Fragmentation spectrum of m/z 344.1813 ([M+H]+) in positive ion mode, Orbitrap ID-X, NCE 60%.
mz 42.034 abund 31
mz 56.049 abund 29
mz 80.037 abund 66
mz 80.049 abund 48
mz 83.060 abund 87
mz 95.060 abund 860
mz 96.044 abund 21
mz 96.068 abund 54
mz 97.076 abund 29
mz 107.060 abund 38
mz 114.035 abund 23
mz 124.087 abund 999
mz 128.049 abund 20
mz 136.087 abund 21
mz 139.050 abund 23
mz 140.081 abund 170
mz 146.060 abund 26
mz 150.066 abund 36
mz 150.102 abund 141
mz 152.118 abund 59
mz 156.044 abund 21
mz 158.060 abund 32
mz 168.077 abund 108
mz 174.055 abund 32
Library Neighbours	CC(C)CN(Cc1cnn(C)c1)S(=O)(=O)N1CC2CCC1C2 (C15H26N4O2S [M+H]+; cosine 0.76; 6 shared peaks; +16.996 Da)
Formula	C16H21N7O2
Smiles	Cc1cc(N2CCC(NC(=O)c3cnc(N(C)C)cn3)C2=O)n(C)n1
